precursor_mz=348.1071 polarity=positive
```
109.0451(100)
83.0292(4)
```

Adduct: [M+H]+
Neutral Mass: 347.0991
Formula: C18H18FNO3S
Fragments: 109.0451 C7H6F+
Smiles: COC(=O)c1csc(NC(=O)C2(c3ccc(F)cc3)CCCC2)c1
Instrument: Bruker timsTOF Pro 2
Collision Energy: 60 eV
Ccs: 183.7
